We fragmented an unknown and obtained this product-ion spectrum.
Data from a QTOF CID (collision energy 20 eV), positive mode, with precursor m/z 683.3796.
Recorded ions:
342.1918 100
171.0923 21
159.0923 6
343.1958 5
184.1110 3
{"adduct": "[2M+H]+", "formula": "C18H23N5O2", "smiles": "N1(C(=O)NCc2ccc(Cn3ccnc3)cc2)CCCNC(=O)C1C"}
